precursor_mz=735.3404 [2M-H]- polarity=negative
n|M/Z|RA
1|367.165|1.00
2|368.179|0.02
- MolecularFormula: C21H24N2O4
- Which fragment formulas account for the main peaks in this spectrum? 367.165 C21H23N2O4-
- Instrument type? Bruker timsTOF Pro 2
- Energy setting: 20 eV
- CCS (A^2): 263.7
